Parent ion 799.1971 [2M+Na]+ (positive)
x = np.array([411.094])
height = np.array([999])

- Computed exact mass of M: 388.1035
- Neutral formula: C20H15F3N2O3
- Unsaturation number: 13
- Instrument: Bruker timsTOF Pro 2
- Collision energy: 40 eV
- Collision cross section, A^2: 277.7
